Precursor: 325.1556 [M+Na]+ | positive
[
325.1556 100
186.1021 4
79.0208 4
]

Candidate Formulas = C14H26N2O3S (-0.1 ppm), C14H24ClFN4 (-3.2 ppm), C9H21F3N6O2 (-4.7 ppm), C16H27ClO3 (+5.0 ppm); 10 CHNOPSFCl formulas within 5 ppm
Formula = C14H26N2O3S
Fragments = 186.1021 C11H15NaO+
Smiles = CS(=O)(=O)N1CCC(CNC(=O)C2C(C)(C)C2(C)C)C1
Instrument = Orbitrap ID-X
Collision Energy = stepped or merged NCE 20/45/60
